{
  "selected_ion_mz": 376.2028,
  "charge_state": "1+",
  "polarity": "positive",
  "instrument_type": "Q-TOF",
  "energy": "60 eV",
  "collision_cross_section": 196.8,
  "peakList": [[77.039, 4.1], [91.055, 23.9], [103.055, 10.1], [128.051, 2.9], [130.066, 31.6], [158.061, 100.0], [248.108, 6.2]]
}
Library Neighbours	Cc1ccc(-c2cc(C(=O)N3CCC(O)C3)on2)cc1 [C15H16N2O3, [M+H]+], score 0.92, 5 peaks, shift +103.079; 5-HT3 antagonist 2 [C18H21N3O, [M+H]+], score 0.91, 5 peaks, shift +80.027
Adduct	[M+H]+
Candidate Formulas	C23H25N3O2 (+2.3 ppm), C15H26F5N3O2 (+2.7 ppm), C12H25N9O5 (-6.2 ppm); 60 CHNOPSFCl formulas within 10 ppm
Formula	C23H25N3O2
Fragments	158.061 C10H8NO+, 130.066 C9H8N+, 103.055 C8H7+, 91.055 C7H7+, 77.039 C6H5+
Smiles	Cn1cc(C(=O)N2CC3OCCN(Cc4ccccc4)C3C2)c2ccccc21
